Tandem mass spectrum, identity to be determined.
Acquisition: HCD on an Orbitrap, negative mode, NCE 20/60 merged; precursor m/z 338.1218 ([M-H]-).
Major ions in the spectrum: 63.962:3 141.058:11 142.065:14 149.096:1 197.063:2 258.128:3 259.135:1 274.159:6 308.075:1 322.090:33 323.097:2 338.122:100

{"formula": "C20H21NO2S", "smiles": "CC(C)(C)c1ccc(S(=O)(=O)Nc2ccc3ccccc3c2)cc1"}
